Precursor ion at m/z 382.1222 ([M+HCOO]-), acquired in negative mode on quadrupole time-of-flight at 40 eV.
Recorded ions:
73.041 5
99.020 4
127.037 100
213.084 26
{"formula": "C16H17F2N3O3", "smiles": "O=C(CNC(=O)NCc1ccco1)NCCc1cc(F)cc(F)c1", "name": "N-[2-(3,5-difluorophenyl)ethyl]-2-({[(furan-2-yl)methyl]carbamoyl}amino)acetamide"}
